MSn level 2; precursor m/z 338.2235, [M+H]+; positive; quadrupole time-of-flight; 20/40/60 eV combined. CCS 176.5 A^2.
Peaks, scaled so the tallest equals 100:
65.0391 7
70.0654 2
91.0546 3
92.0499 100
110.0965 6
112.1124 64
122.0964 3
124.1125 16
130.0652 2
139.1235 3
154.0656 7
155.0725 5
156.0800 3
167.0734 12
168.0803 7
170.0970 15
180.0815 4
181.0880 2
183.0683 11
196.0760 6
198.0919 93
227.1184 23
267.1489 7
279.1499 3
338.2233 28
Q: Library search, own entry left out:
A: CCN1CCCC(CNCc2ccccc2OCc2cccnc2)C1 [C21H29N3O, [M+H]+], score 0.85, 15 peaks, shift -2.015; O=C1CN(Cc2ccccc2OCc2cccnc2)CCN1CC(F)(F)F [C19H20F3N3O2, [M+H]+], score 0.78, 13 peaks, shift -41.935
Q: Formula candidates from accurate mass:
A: C21H27N3O (+2.4 ppm), C11H28FN9S (-3.0 ppm), C20H32ClNO (-3.0 ppm); 17 CHNOPSFCl formulas within 10 ppm
Q: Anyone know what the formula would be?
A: C21H27N3O
Q: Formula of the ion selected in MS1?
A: C21H28N3O+
Q: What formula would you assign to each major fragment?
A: 227.1184 C14H15N2O+, 198.0919 C13H12NO+, 183.0683 C12H9NO+, 170.0970 C12H12N+, 167.0734 C12H9N+, 124.1125 C8H14N+, 112.1124 C7H14N+, 92.0499 C6H6N+
Q: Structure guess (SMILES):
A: C1CC(CNCc2ccccc2OCc2cccnc2)CN1C1CC1
